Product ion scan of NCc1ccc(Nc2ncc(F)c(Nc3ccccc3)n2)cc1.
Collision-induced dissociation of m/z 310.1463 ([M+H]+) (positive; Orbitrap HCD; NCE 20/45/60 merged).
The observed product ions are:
Mass,INTENSITY
77.039,3
94.065,12
95.049,8
106.065,5
131.061,6
134.040,3
161.051,9
163.067,26
188.062,11
236.075,13
244.087,4
251.098,8
264.094,23
281.120,81
293.120,72
310.147,100
